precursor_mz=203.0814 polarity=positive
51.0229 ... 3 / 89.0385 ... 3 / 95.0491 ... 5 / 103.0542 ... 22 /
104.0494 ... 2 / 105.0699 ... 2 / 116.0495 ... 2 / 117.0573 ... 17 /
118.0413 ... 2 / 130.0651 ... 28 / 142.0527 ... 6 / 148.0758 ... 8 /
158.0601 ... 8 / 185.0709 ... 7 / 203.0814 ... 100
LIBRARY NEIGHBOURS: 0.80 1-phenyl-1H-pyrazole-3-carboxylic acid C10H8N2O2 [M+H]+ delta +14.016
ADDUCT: [M+H]+
NEUTRAL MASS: 202.0742
CANDIDATE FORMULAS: C11H10N2O2 (-0.5 ppm), C8H14ClF3 (+2.5 ppm), C6H11ClN6 (+3.7 ppm)
FORMULA: C11H10N2O2
FRAGMENTS: 185.0709 C11H9N2O+, 142.0527 C9H6N2+, 103.0542 C8H7+, 95.0491 C6H7O+
GROUPS: carboxylic acid; benzene ring; imidazole
SMILES: Cc1ccc(-n2ccnc2)c(C(=O)O)c1
INSTRUMENT: Orbitrap ID-X, MSn scans merged into one pseudo-MS2
COLLISION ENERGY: NCE 20/40/45/60 merged
